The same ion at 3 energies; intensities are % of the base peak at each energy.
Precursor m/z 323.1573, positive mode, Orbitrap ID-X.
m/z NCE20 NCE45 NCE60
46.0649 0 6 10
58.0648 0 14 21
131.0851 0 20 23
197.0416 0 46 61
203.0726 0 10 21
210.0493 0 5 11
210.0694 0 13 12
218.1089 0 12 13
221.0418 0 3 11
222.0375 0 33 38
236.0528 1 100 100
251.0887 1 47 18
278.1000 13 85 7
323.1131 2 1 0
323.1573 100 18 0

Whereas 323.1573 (C20H23N2S+) is the most intense fragment under gentle conditions, 236.0528 (C15H10NS+) prevails under harsh ones.
By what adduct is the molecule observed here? [M+H]+
Identify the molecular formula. C20H22N2S
Structure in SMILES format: CN(C)CCCC1c2ccccc2Sc2ccccc2C1C#N
